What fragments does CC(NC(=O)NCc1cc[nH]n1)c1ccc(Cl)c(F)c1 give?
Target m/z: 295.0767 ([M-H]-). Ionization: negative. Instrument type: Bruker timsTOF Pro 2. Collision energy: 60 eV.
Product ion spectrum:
Large [30-100%]: m/z 80.0381 [C4H4N2-]	96.0570 [C4H6N3-]
Medium [5-30%]: m/z 67.0305 [C3H3N2-]
Small [0-5%]: m/z 79.0318	128.9898 [C6H3ClF-]
CCS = 165.1
